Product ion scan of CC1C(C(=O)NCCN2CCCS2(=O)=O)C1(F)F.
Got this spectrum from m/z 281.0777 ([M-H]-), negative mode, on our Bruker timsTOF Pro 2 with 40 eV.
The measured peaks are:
64.9724 18
91.9801 92
120.0121 100
120.0223 17
CCS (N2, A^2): 158.0
